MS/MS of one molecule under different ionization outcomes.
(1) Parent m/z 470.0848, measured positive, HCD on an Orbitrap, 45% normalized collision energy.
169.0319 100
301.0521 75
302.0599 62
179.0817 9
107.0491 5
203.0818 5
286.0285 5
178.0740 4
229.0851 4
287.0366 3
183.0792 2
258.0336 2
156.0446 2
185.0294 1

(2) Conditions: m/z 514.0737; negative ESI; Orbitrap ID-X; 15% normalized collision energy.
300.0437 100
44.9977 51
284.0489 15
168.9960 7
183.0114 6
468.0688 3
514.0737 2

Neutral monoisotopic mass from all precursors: 469.0775 from 470.0848 as [M+H]+; 469.0755 from 514.0737 as [M+HCOO]-.
What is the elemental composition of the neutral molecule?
C22H19N3O5S2
Fragment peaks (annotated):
from the [M+H]+ precursor, 179.0817 C9H11N2O2+; 178.0740 C9H10N2O2+; 169.0319 C8H9O2S+; 107.0491 C7H7O+
Can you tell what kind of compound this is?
Benzimidazoles
Structure, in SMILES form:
COc1cc2ncn(-c3cc(OCc4ccccc4S(C)(=O)=O)c(C#N)s3)c2cc1OC
